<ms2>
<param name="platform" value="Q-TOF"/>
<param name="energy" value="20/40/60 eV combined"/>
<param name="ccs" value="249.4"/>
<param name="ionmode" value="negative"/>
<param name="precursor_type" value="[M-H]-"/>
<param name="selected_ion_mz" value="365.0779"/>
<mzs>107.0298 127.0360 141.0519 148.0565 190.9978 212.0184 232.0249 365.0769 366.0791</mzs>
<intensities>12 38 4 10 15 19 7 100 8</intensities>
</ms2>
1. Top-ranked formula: C17H16F2N2O3S
2. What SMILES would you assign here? Cc1cc(F)c(S(=O)(=O)NC2CCN(c3ccccc3)C2=O)cc1F
